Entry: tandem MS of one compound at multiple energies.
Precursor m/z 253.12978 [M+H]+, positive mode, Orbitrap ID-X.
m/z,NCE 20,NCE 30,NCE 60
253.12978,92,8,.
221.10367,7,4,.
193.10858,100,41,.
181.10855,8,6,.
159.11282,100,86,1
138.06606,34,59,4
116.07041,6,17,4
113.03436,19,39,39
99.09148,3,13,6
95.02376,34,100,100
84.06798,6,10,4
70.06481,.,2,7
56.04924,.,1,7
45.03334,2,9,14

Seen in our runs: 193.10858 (C9H13N4O+) tops the low-energy scan, 95.02376 (C4H3N2O+) tops the high-energy scan.
Fragments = 193.10858 C9H13N4O+, 159.11282 C7H15N2O2+, 138.06606 C6H8N3O+, 116.07041 C5H10NO2+, 99.09148 C5H11N2+, 95.02376 C4H3N2O+, 45.03334 C2H5O+
Formula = C11H16N4O3
Smiles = COCC(=O)N1CCN(C(=O)c2ccn[nH]2)CC1
